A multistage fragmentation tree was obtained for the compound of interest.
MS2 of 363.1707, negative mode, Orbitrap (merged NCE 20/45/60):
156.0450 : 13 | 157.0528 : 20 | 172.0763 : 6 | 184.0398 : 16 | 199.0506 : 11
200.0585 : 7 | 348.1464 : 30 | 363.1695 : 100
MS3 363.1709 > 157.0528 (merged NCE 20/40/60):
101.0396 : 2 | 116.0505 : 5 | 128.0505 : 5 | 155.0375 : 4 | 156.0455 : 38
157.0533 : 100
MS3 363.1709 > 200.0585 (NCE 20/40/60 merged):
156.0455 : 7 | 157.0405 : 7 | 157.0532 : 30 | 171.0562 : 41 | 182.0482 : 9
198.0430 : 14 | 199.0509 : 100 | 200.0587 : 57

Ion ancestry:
C22H23N2O3- -(C12H16NO2)-> C10H7NO-
C22H23N2O3- -(C11H15O)-> C11H8N2O2-
{"adduct": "[M-H]-", "formula": "C22H24N2O3", "smiles": "CCOc1ccccc1CCNC(=O)C=Cc1c[nH]c2c(OC)cccc12"}
